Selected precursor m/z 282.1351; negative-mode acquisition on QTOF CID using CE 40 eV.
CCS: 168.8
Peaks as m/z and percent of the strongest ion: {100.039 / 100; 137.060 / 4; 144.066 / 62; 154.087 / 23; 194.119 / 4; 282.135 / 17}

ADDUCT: [M-H]-
NEUTRAL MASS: 283.1420
FORMULA: C14H21NO5
FRAGMENTS: 194.119 C11H16NO2-, 154.087 C8H12NO2-, 144.066 C6H10NO3-, 137.060 C8H9O2-, 100.039 C4H6NO2-
SMILES: CC1OCCOC1C(=O)NC1C2CCC(C2)C1C(=O)O
NAME: (1RS,2SR,3RS,4SR)-3-[(2RS&,3RS&)-3-methyl-1,4-dioxane-2-amido]bicyclo[2.2.1]heptane-2-carboxylic acid
